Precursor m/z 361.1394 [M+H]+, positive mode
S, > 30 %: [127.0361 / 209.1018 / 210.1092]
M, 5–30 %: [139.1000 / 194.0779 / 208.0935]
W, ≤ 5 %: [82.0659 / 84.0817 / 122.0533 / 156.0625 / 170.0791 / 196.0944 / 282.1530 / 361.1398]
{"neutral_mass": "360.1319", "formula": "C16H22F2N2O3S", "diagnostic_ions": "84.0817 = tetrahydropyridinium (piperidine type)", "rdbe": "6", "smiles": "CC(C(=O)NC1CCCN(Cc2c(F)cccc2F)C1)S(C)(=O)=O", "instrument": "Bruker timsTOF Pro 2", "collision_energy": "40 eV", "ccs": "179.3"}
